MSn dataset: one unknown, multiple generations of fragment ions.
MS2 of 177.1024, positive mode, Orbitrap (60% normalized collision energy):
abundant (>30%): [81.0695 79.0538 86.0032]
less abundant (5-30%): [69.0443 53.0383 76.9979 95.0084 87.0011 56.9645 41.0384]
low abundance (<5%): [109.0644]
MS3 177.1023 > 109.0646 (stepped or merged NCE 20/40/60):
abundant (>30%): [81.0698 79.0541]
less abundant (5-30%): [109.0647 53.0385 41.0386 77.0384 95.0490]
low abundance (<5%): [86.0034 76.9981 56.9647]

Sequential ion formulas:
C10H13N2O+ -(C3H4N2)-> C7H9O+
What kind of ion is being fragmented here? [M+H-H2O]+. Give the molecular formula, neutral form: C10H14N2O2. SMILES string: C1CCCC(n2cccn2)C1C(=O)O. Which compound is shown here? 2-(1H-pyrazol-1-yl)cyclohexane-1-carboxylic acid.
